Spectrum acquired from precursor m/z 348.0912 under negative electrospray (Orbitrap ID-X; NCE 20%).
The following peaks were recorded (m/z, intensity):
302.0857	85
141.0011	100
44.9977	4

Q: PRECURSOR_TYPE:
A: [M+HCOO]-
Q: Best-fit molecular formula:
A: C16H17NO3S
Q: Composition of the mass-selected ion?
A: C17H18NO5S-
Q: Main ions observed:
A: 302.0857 C16H16NO3S-; 141.0011 C6H5O2S-
Q: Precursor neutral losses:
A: CH2O2 (formic acid from the adduct) to 302.0857
Q: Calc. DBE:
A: 9
Q: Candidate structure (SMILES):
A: Cc1ccccc1NC(=O)CCS(=O)(=O)c1ccccc1
